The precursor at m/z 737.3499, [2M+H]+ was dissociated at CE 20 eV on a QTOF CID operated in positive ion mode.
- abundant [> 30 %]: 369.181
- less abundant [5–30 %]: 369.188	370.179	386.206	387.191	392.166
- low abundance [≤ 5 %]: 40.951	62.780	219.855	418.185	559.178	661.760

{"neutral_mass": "368.1712", "formula": "C19H23F3N2O2"}
